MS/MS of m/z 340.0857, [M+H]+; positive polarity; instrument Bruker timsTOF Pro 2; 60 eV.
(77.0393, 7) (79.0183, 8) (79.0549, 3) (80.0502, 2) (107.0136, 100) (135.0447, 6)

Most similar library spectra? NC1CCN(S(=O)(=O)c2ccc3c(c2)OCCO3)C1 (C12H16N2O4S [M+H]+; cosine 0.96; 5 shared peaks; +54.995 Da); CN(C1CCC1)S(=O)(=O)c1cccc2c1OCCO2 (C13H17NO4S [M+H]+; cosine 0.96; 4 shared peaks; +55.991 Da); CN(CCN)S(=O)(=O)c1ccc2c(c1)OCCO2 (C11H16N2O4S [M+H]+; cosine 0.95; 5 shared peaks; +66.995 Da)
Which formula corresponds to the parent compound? C15H17NO6S
Formula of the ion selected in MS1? C15H18NO6S+
Interpreted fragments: 135.0447 C8H7O2+; 107.0136 C6H3O2+; 79.0183 C5H3O+; 77.0393 C6H5+
Give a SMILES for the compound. O=C(O)C1CC2CCC1N2S(=O)(=O)c1cccc2c1OCCO2
